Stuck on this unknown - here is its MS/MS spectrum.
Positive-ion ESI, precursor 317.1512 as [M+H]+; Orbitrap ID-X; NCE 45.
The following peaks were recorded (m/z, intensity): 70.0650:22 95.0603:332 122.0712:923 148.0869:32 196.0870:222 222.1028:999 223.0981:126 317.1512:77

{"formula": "C18H16N6", "smiles": "N#Cc1cc2ccccc2nc1N1CCN(c2ccncn2)CC1"}
